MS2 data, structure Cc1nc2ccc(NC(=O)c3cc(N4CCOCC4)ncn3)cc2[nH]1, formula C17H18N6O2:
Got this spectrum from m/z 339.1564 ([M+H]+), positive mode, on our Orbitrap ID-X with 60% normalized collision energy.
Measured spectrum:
peak_mz, I, Annotation
81.045, 0.023, C4H5N2+
95.060, 0.133, 
122.071, 0.036, C6H8N3+
133.040, 0.056, C7H5N2O+
137.071, 0.049, 
166.098, 0.301, C8H12N3O+
174.066, 1.000, C9H8N3O+
